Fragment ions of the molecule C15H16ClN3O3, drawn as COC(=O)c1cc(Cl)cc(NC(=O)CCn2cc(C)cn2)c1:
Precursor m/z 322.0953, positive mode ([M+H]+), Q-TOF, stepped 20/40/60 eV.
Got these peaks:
83.0605:999[C4H7N2+] 95.0604:31[C5H7N2+] 117.0576:66 126.0113:29[C6H5ClN+] 137.0716:855[C7H9N2O+] 153.9823:49 154.0065:32[C7H5ClNO+] 169.0060:34[C8H6ClO2+] 180.0217:116[C9H7ClNO+] 208.0167:541[C10H7ClNO2+] 222.0323:63[C11H9ClNO2+] 240.0428:204[C11H11ClNO3+] 322.0950:115[C15H17ClN3O3+]
Ion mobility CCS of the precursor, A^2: 181.8
